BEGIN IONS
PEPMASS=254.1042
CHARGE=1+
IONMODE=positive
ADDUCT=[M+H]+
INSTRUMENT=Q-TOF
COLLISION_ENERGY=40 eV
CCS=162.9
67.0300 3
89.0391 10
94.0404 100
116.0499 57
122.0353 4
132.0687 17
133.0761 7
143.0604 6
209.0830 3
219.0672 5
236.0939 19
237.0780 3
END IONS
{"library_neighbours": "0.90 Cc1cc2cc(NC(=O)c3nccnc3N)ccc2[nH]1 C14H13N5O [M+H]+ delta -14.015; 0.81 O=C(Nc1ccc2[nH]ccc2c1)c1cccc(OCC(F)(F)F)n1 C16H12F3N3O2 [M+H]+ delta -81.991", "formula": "C13H11N5O", "neutral_losses": "H2O (water) to 236.0939", "smiles": "Nc1nccnc1C(=O)Nc1ccc2[nH]ccc2c1", "name": "3-amino-N-(1H-indol-5-yl)pyrazine-2-carboxamide"}
